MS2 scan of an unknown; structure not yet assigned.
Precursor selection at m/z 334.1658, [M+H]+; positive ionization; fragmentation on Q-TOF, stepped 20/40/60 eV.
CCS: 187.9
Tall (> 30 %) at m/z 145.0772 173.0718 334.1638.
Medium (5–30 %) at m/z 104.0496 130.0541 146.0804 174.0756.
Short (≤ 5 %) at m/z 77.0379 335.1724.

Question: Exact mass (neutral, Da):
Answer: 333.1590
Question: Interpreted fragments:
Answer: 173.0718 C10H9N2O+, 145.0772 C9H9N2+, 130.0541 C8H6N2+
Question: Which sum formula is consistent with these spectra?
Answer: C19H19N5O
Question: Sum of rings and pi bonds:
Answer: 13
Question: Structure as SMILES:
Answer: Cc1nc2cc(C(=O)NCc3nc4ccccc4n3C)ccc2n1C
